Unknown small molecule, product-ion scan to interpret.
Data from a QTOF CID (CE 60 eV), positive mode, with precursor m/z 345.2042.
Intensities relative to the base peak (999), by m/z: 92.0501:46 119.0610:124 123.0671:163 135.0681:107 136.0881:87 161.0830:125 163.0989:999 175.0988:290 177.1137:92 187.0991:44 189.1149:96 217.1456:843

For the [M+H]+ case the neutral comes to 345.2042 - 1.0073 = 344.1969 Da.
38 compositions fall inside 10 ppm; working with C17H24N6O2 (+2.5 ppm; RDBE 9).
How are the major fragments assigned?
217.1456 C12H17N4+, loss of C5H8N2O2
189.1149 C10H13N4+, loss of C7H12N2O2
177.1137 C9H13N4+, loss of C8H12N2O2
175.0988 C9H11N4+, loss of C8H14N2O2
163.0989 C8H11N4+, loss of C9H14N2O2
161.0830 C8H9N4+, loss of C9H16N2O2
135.0681 C6H7N4+, loss of C11H18N2O2
123.0671 C5H7N4+, loss of C12H18N2O2
119.0610 C7H7N2+, loss of C10H18N4O2
With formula C17H24N6O2, the structure that explains the spectrum is CCn1cc(OC2CN(c3cc(NCC4CC4)ncn3)CC2O)cn1.
Note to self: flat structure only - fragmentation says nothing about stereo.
